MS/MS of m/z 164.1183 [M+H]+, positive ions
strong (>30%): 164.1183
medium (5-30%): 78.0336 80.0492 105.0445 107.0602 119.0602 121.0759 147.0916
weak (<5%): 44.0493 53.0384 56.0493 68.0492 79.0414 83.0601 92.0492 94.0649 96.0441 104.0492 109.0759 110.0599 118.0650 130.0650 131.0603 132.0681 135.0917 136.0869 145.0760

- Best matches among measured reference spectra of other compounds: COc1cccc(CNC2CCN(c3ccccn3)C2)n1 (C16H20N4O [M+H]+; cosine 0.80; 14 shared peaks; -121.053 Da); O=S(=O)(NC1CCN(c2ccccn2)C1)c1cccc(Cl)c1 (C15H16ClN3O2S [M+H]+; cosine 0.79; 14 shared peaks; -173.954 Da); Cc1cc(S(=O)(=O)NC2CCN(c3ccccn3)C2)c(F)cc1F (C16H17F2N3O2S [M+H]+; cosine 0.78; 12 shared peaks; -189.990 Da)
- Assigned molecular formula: C9H13N3
- Key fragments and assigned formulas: 147.0916 C9H11N2+; 119.0602 C7H7N2+; 107.0602 C6H7N2+
- Annotation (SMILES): NC1CCN(c2cccnc2)C1
- MS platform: Orbitrap ID-X
- Which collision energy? NCE 20/45/60 merged
